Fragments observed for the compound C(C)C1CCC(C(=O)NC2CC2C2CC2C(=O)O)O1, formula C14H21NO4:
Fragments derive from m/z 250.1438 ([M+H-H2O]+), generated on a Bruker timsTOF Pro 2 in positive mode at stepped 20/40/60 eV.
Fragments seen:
strong (>30%): 81.0700 [C6H9+] 124.0760 [C7H10NO+]
medium (5-30%): 77.0389 [C6H5+] 79.0543 [C6H7+] 82.0650 [C5H8N+] 99.0806 [C6H11O+] 107.0492 [C7H7O+] 232.1326 [C14H18NO2+] 250.1439 [C14H20NO3+]
weak (<5%): 80.0491 [C5H6N+] 106.0657 [C7H8N+] 109.0651 [C7H9O+]
